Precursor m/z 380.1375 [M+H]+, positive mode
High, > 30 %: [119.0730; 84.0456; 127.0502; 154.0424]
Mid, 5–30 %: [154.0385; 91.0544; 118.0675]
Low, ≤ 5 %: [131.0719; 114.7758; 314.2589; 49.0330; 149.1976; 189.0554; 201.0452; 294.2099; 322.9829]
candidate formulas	C18H22ClN3O4 (+0.9 ppm), C14H23FN3O6P (-1.7 ppm), C15H26Cl2F3NO2 (+2.5 ppm), C14H28Cl2FNO5 (-6.9 ppm), C10H23F2N5O6S (-9.2 ppm); 116 CHNOPSFCl formulas within 10 ppm
formula	C18H22ClN3O4
fragments	127.0502 C5H7N2O2+, 119.0730 C8H9N+, 84.0456 C4H6NO+
smiles	CC1(C)COC(c2cccc(Cl)c2)CN1C(=O)CN1CCC(=O)NC1=O
instrument	Bruker timsTOF Pro 2
collision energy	60 eV
ccs	267.1
